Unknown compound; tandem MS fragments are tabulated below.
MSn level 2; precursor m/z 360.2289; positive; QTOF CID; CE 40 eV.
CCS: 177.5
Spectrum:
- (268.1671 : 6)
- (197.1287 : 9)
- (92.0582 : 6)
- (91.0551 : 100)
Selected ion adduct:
[M+H]+
Determine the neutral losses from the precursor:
C7H8 (toluene) to 268.1671
Molecular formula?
C20H29N3O3
Contained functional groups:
amide, tertiary amine, benzene ring, piperazine
Structure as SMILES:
CN(C)CC(=O)N1CCN(C(=O)C2CC(OCc3ccccc3)C2)CC1
